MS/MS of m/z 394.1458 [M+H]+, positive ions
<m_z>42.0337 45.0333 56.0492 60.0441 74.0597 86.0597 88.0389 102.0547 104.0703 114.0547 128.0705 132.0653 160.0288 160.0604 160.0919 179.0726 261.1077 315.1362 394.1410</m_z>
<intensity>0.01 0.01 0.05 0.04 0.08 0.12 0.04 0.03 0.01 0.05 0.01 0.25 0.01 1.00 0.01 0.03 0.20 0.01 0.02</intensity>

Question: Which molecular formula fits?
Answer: C14H23N3O10
Question: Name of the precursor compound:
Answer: Pentetic acid
Question: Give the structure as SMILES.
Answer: O=C(O)CN(CCN(CC(=O)O)CC(=O)O)CCN(CC(=O)O)CC(=O)O
Question: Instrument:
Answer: Orbitrap ID-X
Question: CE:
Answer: merged NCE 20/30/60
